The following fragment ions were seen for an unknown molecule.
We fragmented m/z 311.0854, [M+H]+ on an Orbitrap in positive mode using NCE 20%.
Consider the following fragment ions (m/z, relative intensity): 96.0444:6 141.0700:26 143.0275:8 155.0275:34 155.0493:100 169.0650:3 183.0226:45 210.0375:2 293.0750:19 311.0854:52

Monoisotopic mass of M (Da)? 310.0776. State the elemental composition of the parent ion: C17H15N2O2S+. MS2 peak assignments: 293.0750 C17H13N2OS+, 183.0226 C7H7N2O2S+, 155.0493 C11H7O+, 155.0275 C6H7N2OS+, 141.0700 C11H9+. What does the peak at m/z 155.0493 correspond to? C11H7O+. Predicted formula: C17H14N2O2S. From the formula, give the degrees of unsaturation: 12. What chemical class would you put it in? Naphthalenes. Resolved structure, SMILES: Cc1cc(=O)nc(SCC(=O)c2cccc3ccccc23)[nH]1.
